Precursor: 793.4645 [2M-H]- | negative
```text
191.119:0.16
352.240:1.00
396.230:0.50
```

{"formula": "C23H31N3O3", "precursor_ion": "C46H61N6O6-", "fragments": "396.230 C23H30N3O3-, 352.240 C22H30N3O-, 191.119 C11H15N2O-", "rdbe": "10", "smiles": "c1cccc(C2(C(=O)O)CCN(C(=O)Cc3c(C)nn(CC(C)C)c3C)CC2)c1", "name": "1-{2-[3,5-dimethyl-1-(2-methylpropyl)-1H-pyrazol-4-yl]acetyl}-4-phenylpiperidine-4-carboxylic acid", "instrument": "Bruker timsTOF Pro 2", "collision_energy": "stepped 20/40/60 eV", "ccs": "282.1"}
